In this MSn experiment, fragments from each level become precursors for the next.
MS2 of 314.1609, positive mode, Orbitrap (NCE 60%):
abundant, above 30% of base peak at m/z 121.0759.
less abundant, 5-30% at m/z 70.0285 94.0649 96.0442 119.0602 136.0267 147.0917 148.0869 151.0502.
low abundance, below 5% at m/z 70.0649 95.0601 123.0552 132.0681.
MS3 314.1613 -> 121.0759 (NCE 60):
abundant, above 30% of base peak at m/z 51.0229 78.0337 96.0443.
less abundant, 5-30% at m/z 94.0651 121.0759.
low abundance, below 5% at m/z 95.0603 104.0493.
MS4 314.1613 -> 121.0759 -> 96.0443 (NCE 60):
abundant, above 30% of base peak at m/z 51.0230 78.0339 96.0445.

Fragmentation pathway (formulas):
C16H20N5O2+ -(C9H11N3O2)-> C7H9N2+
{"adduct": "[M+H]+", "formula": "C16H19N5O2", "smiles": "COc1ncccc1NC(=O)N1CCN(c2ccccn2)CC1"}
